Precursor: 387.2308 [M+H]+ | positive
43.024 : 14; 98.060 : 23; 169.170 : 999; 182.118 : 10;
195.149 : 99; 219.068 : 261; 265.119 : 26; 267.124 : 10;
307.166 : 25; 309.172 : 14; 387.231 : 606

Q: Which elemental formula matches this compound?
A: C20H27FN6O
Q: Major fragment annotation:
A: 219.068 C10H8FN4O+, 195.149 C11H19N2O+, 169.170 C10H21N2+
Q: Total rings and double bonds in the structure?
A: 10
Q: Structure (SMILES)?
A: CN1CCC(C2CCN(C(=O)NCc3nc(-c4ccc(F)cc4)n[nH]3)C2)CC1
Q: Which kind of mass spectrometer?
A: Orbitrap ID-X
Q: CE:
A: NCE 20
